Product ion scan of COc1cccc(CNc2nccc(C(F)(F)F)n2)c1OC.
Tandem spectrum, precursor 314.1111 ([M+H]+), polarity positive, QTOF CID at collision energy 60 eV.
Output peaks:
65.039:6
77.039:11 <C6H5+>
78.047:5
79.054:3 <C6H7+>
91.055:59 <C7H7+>
102.015:4
105.034:5 <C7H5O+>
106.041:4
129.026:4 <C5H3F2N2+>
135.045:100 <C8H7O2+>
136.052:59
156.037:2
176.043:3 <C6H5F3N3+>
